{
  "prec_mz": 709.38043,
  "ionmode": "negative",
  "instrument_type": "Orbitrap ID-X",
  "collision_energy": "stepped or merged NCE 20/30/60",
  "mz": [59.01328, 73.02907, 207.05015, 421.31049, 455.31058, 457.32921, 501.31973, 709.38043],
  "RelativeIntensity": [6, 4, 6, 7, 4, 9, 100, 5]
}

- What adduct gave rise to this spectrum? [M+HCOO]-
- What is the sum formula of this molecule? C36H56O11
- Peak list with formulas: 501.31973 C30H45O6-, 421.31049 C29H41O2-, 207.05015 C7H11O7-, 73.02907 C3H5O2-, 59.01328 C2H3O2-
- Structural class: Triterpenoids
- Which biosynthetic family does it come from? Terpenoids; Triterpenoids; Oleanane triterpenoids
- Present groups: ester, aldehyde, alcohol, glycoside
- Predicted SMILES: CC1(C)CCC2(C(=O)OC3OC(CO)C(O)C(O)C3O)CCC3(C)C(=CCC4C5(C)CC(O)C(O)C(C)(C=O)C5CCC43C)C2C1O
- Source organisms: Trichodrymonia macrophylla, Drymonia macrophylla, Aeschynanthus bracteatus
